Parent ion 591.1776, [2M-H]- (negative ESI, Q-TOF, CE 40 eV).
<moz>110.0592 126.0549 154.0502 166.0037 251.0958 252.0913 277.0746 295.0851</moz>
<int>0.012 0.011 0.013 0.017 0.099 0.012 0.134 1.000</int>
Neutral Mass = 296.0928
Formula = C14H17ClN2O3
Fragments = 295.0851 C14H16ClN2O3-; 277.0746 C14H14ClN2O2-; 251.0958 C13H16ClN2O-
Smiles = O=C(CN1CCCC1C(=O)O)NCc1cccc(Cl)c1
